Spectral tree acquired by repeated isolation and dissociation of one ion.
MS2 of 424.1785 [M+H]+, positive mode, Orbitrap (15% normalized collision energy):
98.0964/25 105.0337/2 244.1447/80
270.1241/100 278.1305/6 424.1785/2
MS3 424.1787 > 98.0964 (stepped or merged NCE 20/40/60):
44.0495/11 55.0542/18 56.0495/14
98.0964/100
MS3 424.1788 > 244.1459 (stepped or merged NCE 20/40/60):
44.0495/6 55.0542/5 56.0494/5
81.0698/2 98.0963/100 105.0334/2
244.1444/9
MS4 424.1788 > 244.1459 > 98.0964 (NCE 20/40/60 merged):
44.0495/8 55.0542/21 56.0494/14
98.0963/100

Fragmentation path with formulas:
C22H23FN5O3+ -(C16H11FN4O3)-> C6H12N+
formula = C22H22FN5O3
smiles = NC(=O)c1cc(NC(=O)N2CCCCCC2c2noc(-c3ccccc3)n2)ccc1F
